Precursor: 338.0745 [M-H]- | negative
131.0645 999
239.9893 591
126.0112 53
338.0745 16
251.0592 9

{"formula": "C15H18ClN3O2S", "fragments": "239.9893 C10H7ClNO2S-; 131.0645 C5H11N2S-; 126.0112 C6H5ClN-", "groups": "amide, lactam, thioether, benzene ring, aryl chloride", "smiles": "C(C)N=C1SC(C(=O)Nc2ccc(Cl)cc2)CC(=O)N1CC", "instrument": "Orbitrap ID-X", "collision_energy": "NCE 20%"}
